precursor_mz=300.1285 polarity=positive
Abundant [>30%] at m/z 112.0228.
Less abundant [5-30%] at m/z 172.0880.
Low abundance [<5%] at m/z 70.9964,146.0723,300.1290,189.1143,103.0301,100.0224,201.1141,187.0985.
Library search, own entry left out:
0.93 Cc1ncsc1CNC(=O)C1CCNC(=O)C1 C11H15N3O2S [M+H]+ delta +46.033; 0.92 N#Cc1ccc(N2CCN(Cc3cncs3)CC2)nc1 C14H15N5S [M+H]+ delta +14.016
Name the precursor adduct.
[M+H]+
Formulas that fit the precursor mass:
C12H18FN5OS (-1.3 ppm), C15H17N5S (+2.5 ppm), C12H23F2NOS2 (+7.7 ppm), C12H21N5S2 (-8.7 ppm), C8H18FN5O6 (-9.7 ppm); 30 CHNOPSFCl formulas within 10 ppm
What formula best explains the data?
C15H17N5S
Which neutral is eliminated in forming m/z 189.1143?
C5H5NS
Best-matching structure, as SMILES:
Cc1ncc(CN2CCN(c3ccc(C#N)cn3)CC2)s1
MS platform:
Bruker timsTOF Pro 2
Collision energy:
stepped 20/40/60 eV
CCS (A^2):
177.4
